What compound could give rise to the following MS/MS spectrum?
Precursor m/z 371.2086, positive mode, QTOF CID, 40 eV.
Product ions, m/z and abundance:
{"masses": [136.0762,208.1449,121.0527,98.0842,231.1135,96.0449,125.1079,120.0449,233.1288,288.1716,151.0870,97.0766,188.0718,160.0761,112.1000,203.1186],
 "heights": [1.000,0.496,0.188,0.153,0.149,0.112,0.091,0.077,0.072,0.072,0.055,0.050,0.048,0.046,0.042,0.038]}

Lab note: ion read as [M+H]+, so M = 371.2086 - 1.0073 = 370.2013 Da.
Candidates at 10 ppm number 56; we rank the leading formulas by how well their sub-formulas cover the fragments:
C20H26N4O3 +2.2 ppm, 100%
C15H27ClN8O +4.6 ppm, 100%
C14H27N8O2P +5.0 ppm, 100%
C13H23FN10O2 +6.4 ppm, 100%
Candidate C20H26N4O3 preferred (+2.2 ppm, RDBE 10); candidates such as C15H27ClN8O achieve the same coverage only with more heteroatom kinds.
Proposed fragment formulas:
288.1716 C16H22N3O2+, loss of C4H5NO
233.1288 C13H17N2O2+, loss of C7H10N2O
231.1135 C13H15N2O2+, loss of C7H12N2O
208.1449 C11H18N3O+, loss of C9H9NO2
136.0762 C8H10NO+, loss of C12H17N3O2
125.1079 C7H13N2+, loss of C13H14N2O3
120.0449 C7H6NO+, loss of C13H21N3O2
98.0842 C5H10N2+, loss of C15H17N2O3
96.0449 C5H6NO+, loss of C15H21N3O2
Proposed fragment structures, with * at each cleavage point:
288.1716 *CN1CCN(C2CCN(c3ccccc3OC)C2=O)CC1
208.1449 *CC(*)N1CCN(Cc2cc(C)no2)CC1
136.0762 *CN(*)c1ccccc1OC
120.0449 *N(*)c1ccccc1OC
Record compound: 1-(2-methoxyphenyl)-3-{4-[(3-methyl-1,2-oxazol-5-yl)methyl]piperazin-1-yl}pyrrolidin-2-one [C20H26N4O3] COc1ccccc1N1CCC(N2CCN(Cc3cc(C)no3)CC2)C1=O
